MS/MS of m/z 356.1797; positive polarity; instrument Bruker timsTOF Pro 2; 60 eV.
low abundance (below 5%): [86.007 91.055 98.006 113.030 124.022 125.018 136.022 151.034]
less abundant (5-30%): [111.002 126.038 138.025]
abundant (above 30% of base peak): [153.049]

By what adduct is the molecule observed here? [M+H]+
Enter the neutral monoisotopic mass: 355.1718
Precursor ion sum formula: C20H26N3OS+
Formula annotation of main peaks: 153.049 C7H9N2S+, 138.025 C6H6N2S+, 126.038 C6H8NS+, 111.002 C4H3N2S+, 86.007 C3H4NS+
Which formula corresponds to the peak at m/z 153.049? C7H9N2S+
Loss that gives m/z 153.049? C13H17NO
Anything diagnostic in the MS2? 91.055 = benzyl/tropylium
Neutral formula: C20H25N3OS
Double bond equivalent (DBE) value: 10
Annotated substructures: amide, aniline nitrogen, benzene ring, pyrrolidine, thiazole
In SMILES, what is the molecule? O=C(NC1CCC(c2ccccc2)CC1)C1CCCN1c1nccs1
